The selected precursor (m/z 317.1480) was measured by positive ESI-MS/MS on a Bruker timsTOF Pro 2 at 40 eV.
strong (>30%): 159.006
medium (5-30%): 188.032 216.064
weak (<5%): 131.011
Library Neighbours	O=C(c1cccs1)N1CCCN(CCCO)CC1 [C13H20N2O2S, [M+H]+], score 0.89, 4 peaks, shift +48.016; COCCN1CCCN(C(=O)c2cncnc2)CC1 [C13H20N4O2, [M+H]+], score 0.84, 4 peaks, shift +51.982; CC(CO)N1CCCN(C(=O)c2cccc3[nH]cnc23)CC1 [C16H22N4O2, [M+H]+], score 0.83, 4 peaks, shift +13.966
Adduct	[M+H]+
Neutral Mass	316.1399
Candidate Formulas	C15H19F3N2O2 (+2.7 ppm), C13H16N8O2 (+3.5 ppm), C10H22F2N4O3S (+8.4 ppm); 42 CHNOPSFCl formulas within 10 ppm
Formula	C15H19F3N2O2
Name	3,4,5-trifluoro-N-[3-(4-hydroxypiperidin-1-yl)propyl]benzamide
Smiles	O=C(NCCCN1CCC(O)CC1)c1cc(F)c(F)c(F)c1
